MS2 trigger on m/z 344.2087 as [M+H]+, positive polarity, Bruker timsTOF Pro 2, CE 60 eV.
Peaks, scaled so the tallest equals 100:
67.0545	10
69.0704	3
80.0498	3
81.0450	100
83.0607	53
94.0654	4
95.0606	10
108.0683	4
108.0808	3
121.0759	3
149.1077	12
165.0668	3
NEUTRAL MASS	343.2008
PRECURSOR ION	C18H26N5O2+
FRAGMENTS	149.1077 C9H13N2+, 108.0683 C6H8N2+, 95.0606 C5H7N2+, 94.0654 C6H8N+, 83.0607 C4H7N2+, 81.0450 C4H5N2+, 80.0498 C5H6N+, 67.0545 C5H7+
FORMULA	C18H25N5O2
RDBE	9
GROUPS	tertiary amine; pyrrolidine; pyrazole
SMILES	Cc1nnc(C23COCC2CN(Cc2ccnn2C2CCCC2)C3)o1
